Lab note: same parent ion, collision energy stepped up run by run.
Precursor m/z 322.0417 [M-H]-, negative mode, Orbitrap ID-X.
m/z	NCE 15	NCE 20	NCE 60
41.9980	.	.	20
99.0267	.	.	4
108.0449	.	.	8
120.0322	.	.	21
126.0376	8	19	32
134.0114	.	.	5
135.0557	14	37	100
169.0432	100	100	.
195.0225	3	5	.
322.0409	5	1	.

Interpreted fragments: 41.9980 CNO-
Composition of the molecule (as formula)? C14H14ClN3O2S
Structure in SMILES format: Cc1sc(NC(=O)Nc2ccc(Cl)cc2)c(C(N)=O)c1C
